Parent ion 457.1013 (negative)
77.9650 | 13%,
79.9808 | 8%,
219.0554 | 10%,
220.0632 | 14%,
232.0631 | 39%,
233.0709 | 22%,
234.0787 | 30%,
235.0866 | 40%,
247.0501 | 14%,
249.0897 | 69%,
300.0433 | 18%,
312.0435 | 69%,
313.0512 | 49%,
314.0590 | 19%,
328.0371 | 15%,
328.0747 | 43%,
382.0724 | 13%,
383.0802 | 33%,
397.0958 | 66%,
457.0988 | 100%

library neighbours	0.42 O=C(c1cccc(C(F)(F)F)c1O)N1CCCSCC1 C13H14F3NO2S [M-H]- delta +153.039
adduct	[M-H]-
candidate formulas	C14H24Cl2N6O7 (+0.5 ppm), C21H22N4O4S2 (+0.7 ppm), C13H23F4N2O9P (+1.8 ppm); 192 CHNOPSFCl formulas within 5 ppm
formula	C21H22N4O4S2
fragments	397.0958 C19H17N4O4S-; 328.0747 C16H14N3O3S-; 314.0590 C15H12N3O3S-; 312.0435 C15H10N3O3S-; 79.9808 H2NO2S-; 77.9650 NO2S-
class	Quinolines and derivatives / Quinoline carboxamides
smiles	COc1cccc2c(Nc3ccc(S(N)(=O)=O)cc3)cc(C(=O)N3CCSCC3)nc12
name	4-{[8-METHOXY-2-(THIOMORPHOLINE-4-CARBONYL)QUINOLIN-4-YL]AMINO}BENZENE-1-SULFONAMIDE
instrument	Orbitrap ID-X, MSn scans merged into one pseudo-MS2
collision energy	stepped or merged NCE 20/40/45/60
